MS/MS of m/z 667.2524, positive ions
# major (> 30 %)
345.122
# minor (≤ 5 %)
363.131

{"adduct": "[2M+Na]+", "formula": "C19H18N2O3", "precursor_ion": "C38H36N4NaO6+", "fragments": "345.122 C19H18N2NaO3+", "instrument": "Bruker timsTOF Pro 2", "collision_energy": "stepped 20/40/60 eV", "ccs": "256.1"}
